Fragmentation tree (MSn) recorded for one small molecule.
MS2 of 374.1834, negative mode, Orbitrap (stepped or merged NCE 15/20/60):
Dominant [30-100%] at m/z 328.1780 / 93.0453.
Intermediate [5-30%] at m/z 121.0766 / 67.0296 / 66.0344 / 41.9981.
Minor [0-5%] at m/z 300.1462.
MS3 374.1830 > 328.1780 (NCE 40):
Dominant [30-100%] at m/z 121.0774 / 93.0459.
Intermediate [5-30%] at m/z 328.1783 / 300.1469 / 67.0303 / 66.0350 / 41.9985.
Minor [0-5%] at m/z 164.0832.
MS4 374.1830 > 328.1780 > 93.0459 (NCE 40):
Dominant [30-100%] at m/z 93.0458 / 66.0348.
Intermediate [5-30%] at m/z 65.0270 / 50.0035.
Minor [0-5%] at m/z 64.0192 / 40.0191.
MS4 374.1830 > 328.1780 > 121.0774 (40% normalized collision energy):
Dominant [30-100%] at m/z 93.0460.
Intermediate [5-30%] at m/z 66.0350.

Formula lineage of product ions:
C18H24N5O4- -(CH2O2)-> C17H22N5O2- -(C12H17N3O2)-> C5H5N2-
C18H24N5O4- -(CH2O2)-> C17H22N5O2- -(C10H13N3O2)-> C7H9N2-
Ion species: [M+HCOO]-. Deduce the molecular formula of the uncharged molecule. C17H23N5O2. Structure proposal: O=C(NC1CC(Cn2cccn2)CC1O)c1[nH]ncc1C1CCC1.
